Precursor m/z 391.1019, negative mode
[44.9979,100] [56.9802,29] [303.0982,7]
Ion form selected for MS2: [M+HCOO]-. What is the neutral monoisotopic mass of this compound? 346.1041. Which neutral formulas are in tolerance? C12H27O5PS2 (-0.2 ppm), C13H18F4O6 (-0.7 ppm), C17H13F3N4O (-1.3 ppm), C14H20ClFN4OS (+1.9 ppm), C13H19ClN4O5 (-2.0 ppm); 46 CHNOPSFCl formulas within 5 ppm. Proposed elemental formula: C17H13F3N4O. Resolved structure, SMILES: O=C(NCc1ccc(F)cc1F)c1cn(Cc2ccc(F)cc2)nn1. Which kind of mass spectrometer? Orbitrap ID-X. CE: NCE 60.
